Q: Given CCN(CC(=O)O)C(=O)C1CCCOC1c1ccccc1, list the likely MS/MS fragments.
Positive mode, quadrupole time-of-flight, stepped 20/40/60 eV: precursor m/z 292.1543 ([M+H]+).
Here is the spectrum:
91.0549[55%] [C7H7+]; 102.0556[39%] [C4H8NO2+]; 104.0712[26%] [C4H10NO2+]; 115.0549[28%] [C9H7+]; 117.0711[57%] [C9H9+]; 133.0659[19%] [C9H9O+]; 145.0659[100%] [C10H9O+]; 145.1025[56%] [C11H13+]; 171.0822[18%] [C12H11O+]; 189.0920[35%] [C12H13O2+]; 192.1028[31%] [C11H14NO2+]; 292.1537[19%] [C16H22NO4+]
